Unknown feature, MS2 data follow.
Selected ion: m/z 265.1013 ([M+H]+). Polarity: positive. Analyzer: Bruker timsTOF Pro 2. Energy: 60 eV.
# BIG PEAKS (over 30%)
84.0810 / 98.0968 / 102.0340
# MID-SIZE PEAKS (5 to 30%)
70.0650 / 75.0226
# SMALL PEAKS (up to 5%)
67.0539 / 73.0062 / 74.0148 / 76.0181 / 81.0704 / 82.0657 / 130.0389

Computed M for [M+H]+: 265.1013 - 1.0073 = 264.0940
25 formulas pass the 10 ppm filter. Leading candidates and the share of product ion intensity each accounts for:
C8H11F3N6O -2.3 ppm, 84%
C13H16N2O2S +2.9 ppm, 99%
C9H16N2O7 -6.5 ppm, 80%
Fragment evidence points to C13H16N2O2S; deviation +2.9 ppm, 7 rings plus double bonds.
Peak-by-peak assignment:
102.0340 C7H4N+, loss of C6H13NO2S
98.0968 C6H12N+, loss of C7H5NO2S
84.0810 C5H10N+, loss of C8H7NO2S; tetrahydropyridinium (piperidine type)
75.0226 C6H3+, loss of C7H14N2O2S
70.0650 C4H8N+, loss of C9H9NO2S
It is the C13H16N2O2S compound drawn as CC1CCCN(S(=O)(=O)c2cccc(C#N)c2)C1.
